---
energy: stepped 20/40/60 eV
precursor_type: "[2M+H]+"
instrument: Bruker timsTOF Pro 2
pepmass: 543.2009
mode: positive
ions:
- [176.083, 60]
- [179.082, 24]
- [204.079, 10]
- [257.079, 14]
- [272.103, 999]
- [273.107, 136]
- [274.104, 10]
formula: C14H13N3O3
fragments: 272.103 C14H14N3O3+; 176.083 C9H10N3O+
smiles: Cn1c(=O)n(C)c2cc(NC(=O)c3ccco3)ccc21
name: N-(1,3-dimethyl-2-oxo-2,3-dihydro-1H-1,3-benzodiazol-5-yl)furan-2-carboxamide
